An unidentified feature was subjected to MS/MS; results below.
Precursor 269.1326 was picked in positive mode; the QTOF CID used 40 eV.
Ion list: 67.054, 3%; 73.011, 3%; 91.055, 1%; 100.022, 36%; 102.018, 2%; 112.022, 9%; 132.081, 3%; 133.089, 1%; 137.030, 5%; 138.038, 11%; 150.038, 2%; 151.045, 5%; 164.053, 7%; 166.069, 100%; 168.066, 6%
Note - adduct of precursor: [M+H]+
Empirical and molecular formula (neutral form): C13H20N2O2S
Structure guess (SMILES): CCOCC(=O)NC1(c2nc(C)cs2)CCCC1
Record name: 2-ethoxy-N-[1-(4-methyl-1,3-thiazol-2-yl)cyclopentyl]acetamide
